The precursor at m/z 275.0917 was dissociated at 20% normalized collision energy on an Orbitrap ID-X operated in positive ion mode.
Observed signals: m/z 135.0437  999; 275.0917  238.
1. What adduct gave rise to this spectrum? [M+H]+
2. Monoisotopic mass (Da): 274.0841
3. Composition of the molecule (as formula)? C15H14O5
4. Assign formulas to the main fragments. 135.0437 C8H7O2+
5. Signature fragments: 135.0437 = methylenedioxybenzyl or methoxybenzoyl
6. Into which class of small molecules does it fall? Kavalactones
7. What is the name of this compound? 6-[2-(1,3-benzodioxol-5-yl)ethyl]-4-methoxypyran-2-one
8. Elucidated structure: COc1cc(CCc2ccc3c(c2)OCO3)oc(=O)c1
9. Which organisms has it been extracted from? Polygala sellowiana, Polygala sabulosa, Piper sanctum and others
